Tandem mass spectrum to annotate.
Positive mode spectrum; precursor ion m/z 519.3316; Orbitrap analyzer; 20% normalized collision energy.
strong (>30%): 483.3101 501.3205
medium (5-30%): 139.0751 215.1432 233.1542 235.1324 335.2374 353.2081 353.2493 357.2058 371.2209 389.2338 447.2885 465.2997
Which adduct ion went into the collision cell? [M+H]+. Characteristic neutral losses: H2O (water) to 501.3205, H4O2 (two waters) to 483.3101. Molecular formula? C30H46O7. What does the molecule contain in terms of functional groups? carboxylic acid; ketone; alcohol; steroid-type tetracycle. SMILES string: CC(CC(=O)CC(C)C1CC(O)C2(C)C3=C(C(=O)CC12C)C1(C)CCC(O)C(C)(C)C1CC3O)C(=O)O. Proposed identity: Ganoderic Acid C2. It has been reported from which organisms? Ganoderma lucidum.
